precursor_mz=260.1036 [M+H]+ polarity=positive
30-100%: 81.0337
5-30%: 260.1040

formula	C13H13N3O3
precursor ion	C13H14N3O3+
fragments	81.0337 C5H5O+
smiles	Cc1cc(-c2nnc(NCc3ccco3)o2)c(C)o1
name	5-(2,5-dimethylfuran-3-yl)-N-[(furan-2-yl)methyl]-1,3,4-oxadiazol-2-amine
instrument	Bruker timsTOF Pro 2
collision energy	stepped 20/40/60 eV
ccs	160.5
